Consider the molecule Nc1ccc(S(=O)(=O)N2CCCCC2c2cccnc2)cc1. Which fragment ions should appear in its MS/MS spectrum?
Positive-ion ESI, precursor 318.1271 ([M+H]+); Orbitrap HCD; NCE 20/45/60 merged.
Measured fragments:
318.127 (999), 120.080 (456), 133.076 (177), 162.115 (140), 133.088 (91), 156.011 (88), 80.049 (83), 106.065 (69), 161.107 (67), 105.044 (62), 132.081 (53), 108.044 (50), 92.049 (46), 134.096 (42), 118.065 (33), 147.091 (29)
